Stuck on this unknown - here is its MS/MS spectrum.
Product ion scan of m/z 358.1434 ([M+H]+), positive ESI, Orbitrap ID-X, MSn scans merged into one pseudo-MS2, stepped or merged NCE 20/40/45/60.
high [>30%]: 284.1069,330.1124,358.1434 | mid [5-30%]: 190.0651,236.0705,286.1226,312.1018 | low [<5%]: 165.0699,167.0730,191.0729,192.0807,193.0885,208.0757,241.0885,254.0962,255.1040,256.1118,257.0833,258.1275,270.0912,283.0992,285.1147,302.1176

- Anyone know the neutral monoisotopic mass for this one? 357.1365
- Precursor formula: C23H20NO3+
- Annotate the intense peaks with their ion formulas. 330.1124 C21H16NO3+; 312.1018 C21H14NO2+; 284.1069 C20H14NO+
- What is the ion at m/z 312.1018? C21H14NO2+
- Neutral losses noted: C2H4 (ethylene) to 330.1124, C2H6O (ethanol) to 312.1018
- So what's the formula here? C23H19NO3
- Total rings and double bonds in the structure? 15
- Which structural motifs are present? ester, phenol, benzene ring, pyridine
- Putative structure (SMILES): c12c(CC(=O)OCC)cc(-c3ccccc3O)nc1ccc1ccccc12
